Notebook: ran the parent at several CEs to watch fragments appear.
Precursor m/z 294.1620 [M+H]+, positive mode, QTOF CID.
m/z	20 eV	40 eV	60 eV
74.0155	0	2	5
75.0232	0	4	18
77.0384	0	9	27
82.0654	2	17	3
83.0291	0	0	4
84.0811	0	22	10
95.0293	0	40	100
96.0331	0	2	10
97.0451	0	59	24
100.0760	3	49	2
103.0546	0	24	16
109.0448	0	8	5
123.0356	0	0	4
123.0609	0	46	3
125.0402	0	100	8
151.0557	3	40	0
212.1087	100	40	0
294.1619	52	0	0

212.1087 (C11H15FNO2+) dominates at low energy and 95.0293 (C6H4F+) at high energy.
Formula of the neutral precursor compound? C15H20FN3O2
Molecular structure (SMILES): Cc1cnn(CCNCC(O)COc2ccc(F)cc2)c1
